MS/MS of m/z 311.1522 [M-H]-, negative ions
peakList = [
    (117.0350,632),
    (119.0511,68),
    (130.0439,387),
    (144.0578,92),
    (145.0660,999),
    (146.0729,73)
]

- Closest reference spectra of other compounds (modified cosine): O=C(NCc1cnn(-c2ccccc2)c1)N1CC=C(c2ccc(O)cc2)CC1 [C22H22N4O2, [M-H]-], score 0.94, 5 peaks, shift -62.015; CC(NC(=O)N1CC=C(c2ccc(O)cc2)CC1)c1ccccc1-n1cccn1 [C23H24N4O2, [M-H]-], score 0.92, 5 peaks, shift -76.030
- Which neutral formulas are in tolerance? C9H22ClFN8O (+1.8 ppm), C17H20N4O2 (+2.7 ppm), C16H25ClN2O2 (-3.1 ppm), C16H24O6 (+7.0 ppm); 31 CHNOPSFCl formulas within 10 ppm
- Give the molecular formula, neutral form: C17H20N4O2
- Assign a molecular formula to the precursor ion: C17H19N4O2-
- Index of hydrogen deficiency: 10
- Exam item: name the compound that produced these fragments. 4-(4-hydroxyphenyl)-N-[2-(1H-imidazol-1-yl)ethyl]-1,2,3,6-tetrahydropyridine-1-carboxamide
- Please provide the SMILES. O=C(NCCn1ccnc1)N1CC=C(c2ccc(O)cc2)CC1
- MS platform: Bruker timsTOF Pro 2
- Energy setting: 60 eV
- CCS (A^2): 189.8
